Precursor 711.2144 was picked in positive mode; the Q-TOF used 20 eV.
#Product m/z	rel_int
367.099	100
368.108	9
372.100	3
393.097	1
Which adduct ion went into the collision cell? [2M+Na]+
Which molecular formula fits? C14H18F2N4O2S
What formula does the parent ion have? C28H36F4N8NaO4S2+
